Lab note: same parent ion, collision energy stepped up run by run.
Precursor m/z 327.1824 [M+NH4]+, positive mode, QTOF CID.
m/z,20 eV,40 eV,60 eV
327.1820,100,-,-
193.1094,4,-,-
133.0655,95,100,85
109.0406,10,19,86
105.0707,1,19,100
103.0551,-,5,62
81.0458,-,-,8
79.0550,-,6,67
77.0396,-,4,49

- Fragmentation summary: 133.0655 C9H9O+; 105.0707 C8H9+; 103.0551 C8H7+; 79.0550 C6H7+; 77.0396 C6H5+
- Candidate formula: C18H19N3O2
- Give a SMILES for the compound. Cc1ccn(C)c1C(=O)N1CCOC(c2cccc(C#N)c2)C1
